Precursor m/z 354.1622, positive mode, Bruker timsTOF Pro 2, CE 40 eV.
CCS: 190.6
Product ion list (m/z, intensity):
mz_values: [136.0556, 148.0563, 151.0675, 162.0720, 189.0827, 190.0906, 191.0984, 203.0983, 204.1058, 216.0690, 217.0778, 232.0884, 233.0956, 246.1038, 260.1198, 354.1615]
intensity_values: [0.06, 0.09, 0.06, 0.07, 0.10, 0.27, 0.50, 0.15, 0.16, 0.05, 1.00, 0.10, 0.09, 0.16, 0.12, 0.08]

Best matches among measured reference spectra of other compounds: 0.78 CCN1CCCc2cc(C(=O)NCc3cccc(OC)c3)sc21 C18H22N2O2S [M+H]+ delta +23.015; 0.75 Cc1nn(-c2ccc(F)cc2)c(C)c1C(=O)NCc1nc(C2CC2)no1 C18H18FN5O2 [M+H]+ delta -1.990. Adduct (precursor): [M+H]+. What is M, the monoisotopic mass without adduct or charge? 353.1540. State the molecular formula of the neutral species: C20H20FN3O2. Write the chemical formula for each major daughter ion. 217.0778 C12H10FN2O+; 191.0984 C11H12FN2+; 190.0906 C11H11FN2+. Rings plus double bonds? 12. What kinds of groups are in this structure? amide, benzene ring, pyrazole, aryl fluoride. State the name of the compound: 1-(4-fluorophenyl)-3,5-dimethyl-N-(2-phenoxyethyl)-1H-pyrazole-4-carboxamide. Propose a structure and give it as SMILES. Cc1nn(-c2ccc(F)cc2)c(C)c1C(=O)NCCOc1ccccc1.
